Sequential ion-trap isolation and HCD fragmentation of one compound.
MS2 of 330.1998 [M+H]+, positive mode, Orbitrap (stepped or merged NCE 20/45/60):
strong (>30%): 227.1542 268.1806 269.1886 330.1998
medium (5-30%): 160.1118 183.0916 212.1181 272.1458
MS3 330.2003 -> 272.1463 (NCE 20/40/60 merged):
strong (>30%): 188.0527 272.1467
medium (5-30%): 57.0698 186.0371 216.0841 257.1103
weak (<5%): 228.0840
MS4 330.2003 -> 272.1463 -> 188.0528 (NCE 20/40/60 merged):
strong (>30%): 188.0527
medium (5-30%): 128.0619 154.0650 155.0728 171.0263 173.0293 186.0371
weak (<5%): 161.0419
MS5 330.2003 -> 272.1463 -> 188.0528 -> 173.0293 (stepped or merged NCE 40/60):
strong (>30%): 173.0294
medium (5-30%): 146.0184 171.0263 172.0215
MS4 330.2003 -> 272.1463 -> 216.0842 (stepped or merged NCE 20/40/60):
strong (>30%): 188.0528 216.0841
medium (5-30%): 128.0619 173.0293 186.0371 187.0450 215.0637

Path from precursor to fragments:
C19H28N3S+ -(C2H6N2)-> C17H22NS+ -(C4H8)-> C13H14NS+
Formula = C19H27N3S
Smiles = CCSC1=NC2(CCNCC2)N=C1c1ccc(C(C)(C)C)cc1
